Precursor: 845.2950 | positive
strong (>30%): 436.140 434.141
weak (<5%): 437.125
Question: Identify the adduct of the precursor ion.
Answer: [2M+Na]+
Question: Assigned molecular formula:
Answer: C20H24ClF2N3O2
Question: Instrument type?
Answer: Bruker timsTOF Pro 2
Question: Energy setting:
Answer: 20 eV
Question: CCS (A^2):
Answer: 276.7
